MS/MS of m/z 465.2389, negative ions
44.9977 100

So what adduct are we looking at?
[M+HCOO]-
Neutral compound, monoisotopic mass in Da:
420.2413
Candidate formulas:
C24H34F2N2S (-0.9 ppm), C26H32N2O3 (-1.4 ppm), C19H32N8OS (-3.0 ppm), C19H37FN4OS2 (+3.4 ppm), C23H33FN2O4 (-4.1 ppm); 35 CHNOPSFCl formulas within 5 ppm
Formula:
C26H32N2O3
Q: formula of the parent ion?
C27H33N2O5-
Total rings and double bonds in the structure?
12
Can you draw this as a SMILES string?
O=C(C1CC2CCCCC2N1C(=O)c1ccc2ccccc2c1)N1CCCC(O)CC1
Which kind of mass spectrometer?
Orbitrap ID-X
Collision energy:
merged NCE 15/20/60
